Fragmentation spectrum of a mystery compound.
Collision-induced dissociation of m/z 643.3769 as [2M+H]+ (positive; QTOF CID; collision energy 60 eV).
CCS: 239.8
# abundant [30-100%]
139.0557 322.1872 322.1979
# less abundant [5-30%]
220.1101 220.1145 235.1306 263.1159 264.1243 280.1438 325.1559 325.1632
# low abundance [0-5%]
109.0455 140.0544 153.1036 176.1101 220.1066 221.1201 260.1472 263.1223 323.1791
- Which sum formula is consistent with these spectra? C17H24FN3O2
- Candidate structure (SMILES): COc1cccc(CN2CCC3C(C2)NC(=O)N3C(C)C)c1F
- What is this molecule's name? (3aR,7aS)-5-[(2-fluoro-3-methoxyphenyl)methyl]-1-(propan-2-yl)-octahydro-1H-imidazo[4,5-c]pyridin-2-one
